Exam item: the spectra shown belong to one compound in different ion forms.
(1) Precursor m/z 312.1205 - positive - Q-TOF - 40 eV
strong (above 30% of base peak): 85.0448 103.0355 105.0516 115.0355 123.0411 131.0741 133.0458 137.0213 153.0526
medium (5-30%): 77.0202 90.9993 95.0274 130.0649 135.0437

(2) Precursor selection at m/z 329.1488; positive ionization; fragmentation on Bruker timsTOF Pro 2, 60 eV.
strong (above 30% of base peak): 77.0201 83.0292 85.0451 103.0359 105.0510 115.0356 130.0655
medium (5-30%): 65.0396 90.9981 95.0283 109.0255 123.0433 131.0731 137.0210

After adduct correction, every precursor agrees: 328.1398 from 312.1205 as [M+H-NH3]+, 328.1415 from 329.1488 as [M+H]+.
1. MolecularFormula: C16H19F3N2O2
2. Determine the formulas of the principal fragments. from the [M+H]+ precursor, 130.0655 C9H8N+, 115.0356 C6H5F2+, 105.0510 C5H7F2+, 103.0359 C5H5F2+, 77.0201 C3H3F2+
3. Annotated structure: NC1c2ccccc2CC1NC(=O)C1(C(F)(F)F)CCOCC1
